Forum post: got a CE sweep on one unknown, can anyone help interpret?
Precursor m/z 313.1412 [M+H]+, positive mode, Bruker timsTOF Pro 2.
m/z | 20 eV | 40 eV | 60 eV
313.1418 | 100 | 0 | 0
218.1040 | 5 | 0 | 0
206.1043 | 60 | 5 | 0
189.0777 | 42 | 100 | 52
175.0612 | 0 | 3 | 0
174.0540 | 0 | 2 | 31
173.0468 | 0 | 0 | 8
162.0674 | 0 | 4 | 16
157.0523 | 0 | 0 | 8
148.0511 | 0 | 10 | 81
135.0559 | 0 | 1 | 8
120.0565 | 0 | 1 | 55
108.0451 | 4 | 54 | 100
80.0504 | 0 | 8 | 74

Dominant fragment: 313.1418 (C15H17N6O2+) at low energy, 108.0451 (C6H6NO+) at high energy.
fragments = 206.1043 C9H12N5O+; 189.0777 C9H9N4O+; 120.0565 C6H6N3+; 108.0451 C6H6NO+; 80.0504 C5H6N+
formula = C15H16N6O2
smiles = n1c(-c2cnn(C)c2)c(C(=O)NCc2ccc(O)nc2)cn1C
